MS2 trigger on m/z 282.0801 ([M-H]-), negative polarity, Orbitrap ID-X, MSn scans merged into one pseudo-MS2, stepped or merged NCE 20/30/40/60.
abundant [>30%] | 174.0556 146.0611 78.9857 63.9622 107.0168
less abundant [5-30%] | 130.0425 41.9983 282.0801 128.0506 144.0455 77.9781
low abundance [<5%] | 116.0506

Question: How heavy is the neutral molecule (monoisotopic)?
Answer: 283.0878
Question: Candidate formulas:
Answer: C13H17NO4S (-1.6 ppm), C10H15F2NO6 (+2.2 ppm), C12H15FN3O2P (-4.3 ppm), C13H15ClFN3O (-4.9 ppm); 12 CHNOPSFCl formulas within 5 ppm
Question: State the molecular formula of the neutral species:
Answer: C13H17NO4S
Question: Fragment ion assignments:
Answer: 174.0556 C10H8NO2-; 146.0611 C9H8NO-; 130.0425 C9H6O-; 128.0506 C9H6N-; 107.0168 C3H7O2S-; 78.9857 CH3O2S-; 63.9622 O2S-; 41.9983 CNO-
Question: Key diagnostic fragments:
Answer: 41.9983 = cyanate
Question: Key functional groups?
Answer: amide, sulfone, alcohol, benzene ring
Question: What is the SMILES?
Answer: O=S(C)(=O)C(C)C(=O)NC1c2ccccc2CC1O
Question: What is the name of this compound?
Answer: N-[(1S,2R)-2-hydroxy-2,3-dihydro-1H-inden-1-yl]-2-methanesulfonylpropanamide
